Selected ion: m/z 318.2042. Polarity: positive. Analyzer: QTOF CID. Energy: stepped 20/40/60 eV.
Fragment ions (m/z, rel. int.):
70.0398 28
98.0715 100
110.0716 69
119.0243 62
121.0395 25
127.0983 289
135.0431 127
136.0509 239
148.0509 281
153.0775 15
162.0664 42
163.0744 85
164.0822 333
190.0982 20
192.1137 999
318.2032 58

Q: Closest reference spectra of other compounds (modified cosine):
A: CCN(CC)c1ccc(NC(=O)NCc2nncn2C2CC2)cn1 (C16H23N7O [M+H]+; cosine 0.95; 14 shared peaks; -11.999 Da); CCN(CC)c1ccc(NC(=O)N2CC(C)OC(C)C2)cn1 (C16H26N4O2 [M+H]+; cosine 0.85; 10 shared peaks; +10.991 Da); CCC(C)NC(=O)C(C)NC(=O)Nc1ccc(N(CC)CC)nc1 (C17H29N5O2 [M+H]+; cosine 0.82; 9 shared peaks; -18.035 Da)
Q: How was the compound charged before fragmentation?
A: [M+H]+
Q: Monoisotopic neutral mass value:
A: 317.1964
Q: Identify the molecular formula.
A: C15H23N7O
Q: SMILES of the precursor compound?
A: CCN(CC)c1ccc(NC(=O)NCc2nncn2CC)cn1
